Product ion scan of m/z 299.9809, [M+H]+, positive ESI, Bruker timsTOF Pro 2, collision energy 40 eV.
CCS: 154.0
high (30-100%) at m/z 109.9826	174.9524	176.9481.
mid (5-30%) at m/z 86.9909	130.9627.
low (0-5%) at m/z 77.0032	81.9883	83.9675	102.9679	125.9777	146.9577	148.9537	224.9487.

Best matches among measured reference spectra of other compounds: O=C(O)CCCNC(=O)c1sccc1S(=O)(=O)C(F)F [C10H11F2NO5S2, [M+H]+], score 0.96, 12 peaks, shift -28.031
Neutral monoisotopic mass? 298.9734
Which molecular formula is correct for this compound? C8H7F2NO5S2
What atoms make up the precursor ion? C8H8F2NO5S2+
Which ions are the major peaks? 224.9487 C6H3F2O3S2+; 174.9524 C5H3O3S2+; 109.9826 C5H2OS+
What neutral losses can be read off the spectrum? C2H5NO2 (glycine) to 224.9487
What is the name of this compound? 2-[(3-difluoromethanesulfonylthiophen-2-yl)formamido]acetic acid
Proposed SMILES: N(CC(=O)O)C(=O)c1sccc1S(=O)(=O)C(F)F
